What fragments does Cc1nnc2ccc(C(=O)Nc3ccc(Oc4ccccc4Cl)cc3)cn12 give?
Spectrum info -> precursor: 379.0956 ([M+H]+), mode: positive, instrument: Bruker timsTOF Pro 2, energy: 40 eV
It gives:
strong (>30%): 379.096 [C20H16ClN4O2+] 133.064 218.037 [C12H9ClNO+]
medium (5-30%): 132.056 [C7H6N3+] 184.063 160.051 [C8H6N3O+] 284.047
Collision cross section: 190.5
